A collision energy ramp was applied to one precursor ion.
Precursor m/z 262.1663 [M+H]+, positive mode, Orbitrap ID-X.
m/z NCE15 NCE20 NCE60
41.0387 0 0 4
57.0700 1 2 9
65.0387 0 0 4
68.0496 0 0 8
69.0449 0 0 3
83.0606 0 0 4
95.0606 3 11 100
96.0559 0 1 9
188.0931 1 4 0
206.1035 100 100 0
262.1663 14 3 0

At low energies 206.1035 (C9H12N5O+) dominates the spectrum; 95.0606 (C5H7N2+) does so at high energies.
Q: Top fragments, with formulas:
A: 206.1035 C9H12N5O+, 95.0606 C5H7N2+
Q: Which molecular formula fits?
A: C13H19N5O
Q: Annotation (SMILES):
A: Cc1cnn(CC(=O)Nc2cnn(C(C)(C)C)c2)c1
